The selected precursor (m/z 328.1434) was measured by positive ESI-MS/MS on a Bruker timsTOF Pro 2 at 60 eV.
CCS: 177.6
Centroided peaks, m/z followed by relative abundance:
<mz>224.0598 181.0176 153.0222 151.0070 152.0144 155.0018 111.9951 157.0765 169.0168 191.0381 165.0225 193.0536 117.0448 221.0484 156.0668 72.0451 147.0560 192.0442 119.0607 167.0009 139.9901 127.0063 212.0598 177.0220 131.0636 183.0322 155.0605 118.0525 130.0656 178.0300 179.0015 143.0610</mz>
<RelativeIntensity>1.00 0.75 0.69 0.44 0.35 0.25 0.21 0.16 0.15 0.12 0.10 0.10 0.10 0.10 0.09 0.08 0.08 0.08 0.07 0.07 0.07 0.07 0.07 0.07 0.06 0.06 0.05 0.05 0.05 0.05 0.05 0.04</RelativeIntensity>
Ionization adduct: [M+H]+. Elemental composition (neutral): C15H22ClN3O3. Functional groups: amide, methoxy, pyridine, pyrrolidine, aryl chloride. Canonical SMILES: COCC1CC(OC)CN1c1ncc(C(=O)N(C)C)cc1Cl.
